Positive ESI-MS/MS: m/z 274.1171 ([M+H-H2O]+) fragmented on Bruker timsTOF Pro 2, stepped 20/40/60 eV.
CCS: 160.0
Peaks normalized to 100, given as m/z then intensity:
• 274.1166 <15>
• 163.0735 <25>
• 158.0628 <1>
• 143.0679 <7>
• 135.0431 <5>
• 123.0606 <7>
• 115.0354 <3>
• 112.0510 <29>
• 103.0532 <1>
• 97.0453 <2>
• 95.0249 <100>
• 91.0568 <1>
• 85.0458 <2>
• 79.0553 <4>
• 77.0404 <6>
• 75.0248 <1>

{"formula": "C12H16F3N3O2", "fragments": "163.0735 C8H10F3+; 112.0510 C4H6N3O+; 95.0249 C4H3N2O+", "smiles": "O=C(NCC1(O)CCCC(C(F)(F)F)C1)c1cc[nH]n1", "name": "N-{[1-hydroxy-3-(trifluoromethyl)cyclohexyl]methyl}-1H-pyrazole-3-carboxamide"}
